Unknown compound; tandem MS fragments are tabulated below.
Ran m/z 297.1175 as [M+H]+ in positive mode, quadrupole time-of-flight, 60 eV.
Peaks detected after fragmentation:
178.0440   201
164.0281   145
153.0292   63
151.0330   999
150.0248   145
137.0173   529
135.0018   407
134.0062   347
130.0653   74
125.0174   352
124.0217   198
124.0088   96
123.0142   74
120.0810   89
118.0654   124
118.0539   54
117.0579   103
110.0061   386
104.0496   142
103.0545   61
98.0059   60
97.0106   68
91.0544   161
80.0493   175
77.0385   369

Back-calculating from [M+H]+, 297.1175 - 1.0073 yields a neutral mass of 296.1102 Da.
Mass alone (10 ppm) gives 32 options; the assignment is C16H16N4S, error +2.2 ppm, RDBE 11.
Can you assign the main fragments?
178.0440 C8H8N3S+, loss of C8H9N
164.0281 C7H6N3S+, loss of C9H11N
137.0173 C6H5N2S+, loss of C10H12N2
135.0018 C6H3N2S+, loss of C10H14N2
118.0654 C8H8N+, loss of C8H9N3S
117.0579 C8H7N+, loss of C8H10N3S
104.0496 C7H6N+, loss of C9H11N3S
91.0544 C7H7+, loss of C9H10N4S
77.0385 C6H5+, loss of C10H12N4S; phenyl
Assign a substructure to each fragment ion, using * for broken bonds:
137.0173 *c1ncnc2sccc12
135.0018 *c1ncnc2sccc12
77.0385 *c1ccccc1
It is 1-phenyl-4-{thieno[2,3-d]pyrimidin-4-yl}piperazine, C16H16N4S; SMILES string c1ccc(N2CCN(c3ncnc4sccc34)CC2)cc1.
